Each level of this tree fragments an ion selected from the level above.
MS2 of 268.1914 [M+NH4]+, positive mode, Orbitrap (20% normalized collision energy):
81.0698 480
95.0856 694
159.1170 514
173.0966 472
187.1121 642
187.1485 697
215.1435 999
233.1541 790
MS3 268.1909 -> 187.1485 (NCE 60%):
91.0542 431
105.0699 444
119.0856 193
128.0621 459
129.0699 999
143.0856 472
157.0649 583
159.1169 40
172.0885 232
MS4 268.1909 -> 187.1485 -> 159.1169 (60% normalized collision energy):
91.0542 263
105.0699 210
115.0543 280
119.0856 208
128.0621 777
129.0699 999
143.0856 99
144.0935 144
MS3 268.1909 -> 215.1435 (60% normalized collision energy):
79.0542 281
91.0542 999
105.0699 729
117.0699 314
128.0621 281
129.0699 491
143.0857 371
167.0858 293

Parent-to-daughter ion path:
C15H26NO3+ -(CH7NO3)-> C14H19+ -(C2H4)-> C12H15+
C15H26NO3+ -(H7NO2)-> C15H19O+
FORMULA	C15H22O3
CLASS	Lipids and lipid-like molecules > Prenol lipids > Terpene lactones
SMILES	C=CC(C)(O)CCC=C(C)C1CC=C(C)C(=O)O1
